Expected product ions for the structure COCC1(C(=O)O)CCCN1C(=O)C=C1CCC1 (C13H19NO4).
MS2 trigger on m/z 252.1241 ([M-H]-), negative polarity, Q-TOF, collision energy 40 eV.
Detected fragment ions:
small peaks	108.0820 131.0359 131.0395 133.0522 176.1094 182.0798
mid-size peaks	80.0518 82.0662 120.0568 121.0664 146.0611 174.0911
big peaks	93.0344 145.0524 148.0764
